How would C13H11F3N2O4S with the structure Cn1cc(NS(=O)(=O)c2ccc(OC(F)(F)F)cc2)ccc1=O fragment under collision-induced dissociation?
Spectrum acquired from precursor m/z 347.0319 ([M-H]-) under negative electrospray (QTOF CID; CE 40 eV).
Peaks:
strong (>30%): 224.9845 [C7H4F3O3S-]
medium (5-30%): 161.0222 [C7H4F3O-] 84.9914 [CF3O-] 347.0338 [C13H10F3N2O4S-] 123.0564 [C6H7N2O-] 332.0095 [C12H7F3N2O4S-]
weak (<5%): 108.0331 [C5H4N2O-] 214.0744 177.0167 268.0471 199.0514
CCS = 172.2
